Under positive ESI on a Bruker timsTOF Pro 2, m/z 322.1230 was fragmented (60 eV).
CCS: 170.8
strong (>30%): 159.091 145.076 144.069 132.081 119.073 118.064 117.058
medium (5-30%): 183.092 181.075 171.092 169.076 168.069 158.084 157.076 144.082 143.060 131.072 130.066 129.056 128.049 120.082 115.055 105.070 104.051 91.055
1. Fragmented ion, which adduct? [M+H]+
2. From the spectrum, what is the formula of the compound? C15H19N3O3S
3. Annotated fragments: 145.076 C9H9N2+, 144.069 C9H8N2+, 132.081 C9H10N+
4. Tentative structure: Cc1cc(CNc2cccc3c2CCN(S(C)(=O)=O)C3)no1
5. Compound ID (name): 2-methanesulfonyl-N-[(5-methyl-1,2-oxazol-3-yl)methyl]-1,2,3,4-tetrahydroisoquinolin-5-amine
